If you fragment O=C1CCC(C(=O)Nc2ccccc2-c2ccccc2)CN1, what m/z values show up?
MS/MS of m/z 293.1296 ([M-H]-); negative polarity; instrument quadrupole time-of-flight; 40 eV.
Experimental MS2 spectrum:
productMz=124.0386, rel_int=3; productMz=166.0656, rel_int=38; productMz=168.0821, rel_int=100; productMz=222.0916, rel_int=12
CCS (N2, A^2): 181.1
